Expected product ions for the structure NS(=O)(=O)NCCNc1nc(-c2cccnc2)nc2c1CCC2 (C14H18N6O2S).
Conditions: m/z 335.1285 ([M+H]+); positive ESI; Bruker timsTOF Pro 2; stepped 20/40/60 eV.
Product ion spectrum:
mass, Intensity
107.0608, 61
121.0768, 52
152.1190, 56
196.0879, 110
211.1039, 55
213.1143, 299
225.1143, 581
226.1206, 315
239.1298, 284
256.1563, 511
318.1021, 225
335.1289, 1000
